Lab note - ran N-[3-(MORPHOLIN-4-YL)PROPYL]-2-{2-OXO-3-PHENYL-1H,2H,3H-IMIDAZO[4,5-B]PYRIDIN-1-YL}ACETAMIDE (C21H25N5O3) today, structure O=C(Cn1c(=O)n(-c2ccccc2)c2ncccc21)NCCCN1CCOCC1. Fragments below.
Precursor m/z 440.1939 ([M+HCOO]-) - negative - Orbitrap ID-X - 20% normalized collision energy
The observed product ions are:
# > 30 %
394.1876	224.0819	44.9977
